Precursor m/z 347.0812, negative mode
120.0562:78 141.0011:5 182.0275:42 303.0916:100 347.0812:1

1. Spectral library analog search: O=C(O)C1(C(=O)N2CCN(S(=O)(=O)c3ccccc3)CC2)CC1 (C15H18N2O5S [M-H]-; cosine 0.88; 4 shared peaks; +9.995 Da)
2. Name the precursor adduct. [M-H]-
3. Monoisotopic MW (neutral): 348.0892
4. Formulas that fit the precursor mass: C15H16N4O4S (-2.2 ppm), C11H19ClF2N2O6 (-4.3 ppm), C13H15F3N4O2S (+4.9 ppm); 52 CHNOPSFCl formulas within 5 ppm
5. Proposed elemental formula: C15H16N4O4S
6. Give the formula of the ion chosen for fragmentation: C15H15N4O4S-
7. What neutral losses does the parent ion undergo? CO2 (carbon dioxide) to 303.0916
8. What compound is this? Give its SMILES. O=C(O)c1ccccc1S(=O)(=O)N1CCN(c2cnccn2)CC1
9. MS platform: Orbitrap ID-X
10. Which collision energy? NCE 20
